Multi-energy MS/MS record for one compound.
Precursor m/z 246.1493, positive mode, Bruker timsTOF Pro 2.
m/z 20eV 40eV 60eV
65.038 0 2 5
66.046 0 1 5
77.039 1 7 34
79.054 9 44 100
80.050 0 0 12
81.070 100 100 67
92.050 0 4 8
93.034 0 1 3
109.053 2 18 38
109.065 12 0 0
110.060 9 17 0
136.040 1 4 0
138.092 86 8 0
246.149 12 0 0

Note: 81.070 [C6H9+] is the top peak at low CE, replaced by 79.054 [C6H7+] once the energy is high.
adduct: [M+H]+
fragments: 138.092 C8H12NO+; 110.060 C6H8NO+; 109.065 C7H9O+; 109.053 C6H7NO+; 81.070 C6H9+; 80.050 C5H6N+; 79.054 C6H7+; 77.039 C6H5+
formula: C15H19NO2
smiles: CCOc1ccccc1NC(=O)C1CC=CCC1
